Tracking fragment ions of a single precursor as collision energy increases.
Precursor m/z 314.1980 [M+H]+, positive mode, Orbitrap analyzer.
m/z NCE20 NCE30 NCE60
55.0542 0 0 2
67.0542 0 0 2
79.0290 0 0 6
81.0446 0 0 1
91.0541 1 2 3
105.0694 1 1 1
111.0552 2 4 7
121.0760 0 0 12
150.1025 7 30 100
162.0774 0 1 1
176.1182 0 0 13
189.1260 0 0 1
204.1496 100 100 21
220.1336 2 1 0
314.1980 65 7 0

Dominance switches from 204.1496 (C12H18N3+) to 150.1025 (C8H12N3+) across the collision energy range.
Elemental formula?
C17H23N5O
Canonical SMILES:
Cc1cnc(OC2CCN(c3ccnc(C(C)C)n3)CC2)nc1
